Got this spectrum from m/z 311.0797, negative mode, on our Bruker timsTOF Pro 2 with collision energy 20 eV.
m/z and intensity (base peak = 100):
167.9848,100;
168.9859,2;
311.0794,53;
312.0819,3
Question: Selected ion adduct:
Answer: [M-H]-
Question: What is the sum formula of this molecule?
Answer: C10H15F3N4O2S
Question: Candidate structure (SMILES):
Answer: FC(F)(F)c1nnc(NC(=O)NC(C)(C)C(C)(C)O)s1
